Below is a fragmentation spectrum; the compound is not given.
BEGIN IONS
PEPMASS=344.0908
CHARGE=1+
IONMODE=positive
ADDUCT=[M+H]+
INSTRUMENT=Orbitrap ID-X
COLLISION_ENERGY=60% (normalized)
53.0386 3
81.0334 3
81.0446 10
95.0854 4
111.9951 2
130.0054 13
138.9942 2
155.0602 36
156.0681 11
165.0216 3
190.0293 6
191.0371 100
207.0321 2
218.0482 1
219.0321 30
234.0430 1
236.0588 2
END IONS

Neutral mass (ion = [M+H]+): 344.0908 - 1.0073 = 343.0835 Da.
Of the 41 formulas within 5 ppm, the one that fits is C16H14ClN5O2 (-0.2 ppm, RDBE 12).
Explaining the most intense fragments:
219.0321 C11H8ClN2O+, loss of C5H7N3O
191.0371 C10H8ClN2+, loss of C6H7N3O2
165.0216 C8H6ClN2+, loss of C8H9N3O2
156.0681 C10H8N2+, loss of C6H7ClN3O2
155.0602 C10H7N2+, loss of C6H8ClN3O2
81.0446 C4H5N2+, loss of C12H10ClN3O2
81.0334 C5H5O+, loss of C11H10ClN5O
Putative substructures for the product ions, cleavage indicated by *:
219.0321 *CCc1nc2ccc(Cl)cn2c(=O)c1C*
81.0446 *Cn1cccn1
The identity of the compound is O=C(Cn1cccn1)N1CCc2nc3ccc(Cl)cn3c(=O)c2C1, formula C16H14ClN5O2.
